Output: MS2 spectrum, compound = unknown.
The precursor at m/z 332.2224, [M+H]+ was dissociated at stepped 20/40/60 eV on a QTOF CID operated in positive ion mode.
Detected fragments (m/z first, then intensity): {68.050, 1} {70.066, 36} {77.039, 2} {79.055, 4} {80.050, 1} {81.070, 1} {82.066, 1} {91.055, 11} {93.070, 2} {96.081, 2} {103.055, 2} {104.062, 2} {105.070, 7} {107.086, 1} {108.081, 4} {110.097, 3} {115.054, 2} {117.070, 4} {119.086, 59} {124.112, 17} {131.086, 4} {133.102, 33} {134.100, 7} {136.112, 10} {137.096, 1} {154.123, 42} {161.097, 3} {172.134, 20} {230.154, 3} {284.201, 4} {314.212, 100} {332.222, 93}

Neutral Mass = 331.2147
Precursor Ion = C20H30NO3+
Fragments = 314.212 C20H28NO2+; 154.123 C9H16NO+; 133.102 C10H13+; 119.086 C9H11+; 70.066 C4H8N+
Neutral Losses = H2O (water) to 314.212
Diagnostic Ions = 91.055 = benzyl/tropylium, 70.066 = pyrrolinium (proline/pyrrolidine immonium)
Formula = C20H29NO3
Rdbe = 7
Groups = amide; alcohol; benzene ring; pyrrolidine
Smiles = Cc1cc(C)cc(CCC(=O)N2CCCC2C2COCCC2O)c1
